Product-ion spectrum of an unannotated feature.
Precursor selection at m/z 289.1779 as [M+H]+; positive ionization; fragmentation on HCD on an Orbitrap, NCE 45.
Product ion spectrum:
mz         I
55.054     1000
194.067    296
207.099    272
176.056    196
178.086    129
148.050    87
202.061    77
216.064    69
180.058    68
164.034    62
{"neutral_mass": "288.1699", "precursor_ion": "C14H21N6O+", "fragments": "207.099 C8H11N6O+, 202.061 C8H6N6O+, 55.054 C4H7+", "formula": "C14H20N6O", "smiles": "CN(C(=O)c1n[nH]nc1-c1ccnn1C)C1CC(C)(C)C1"}
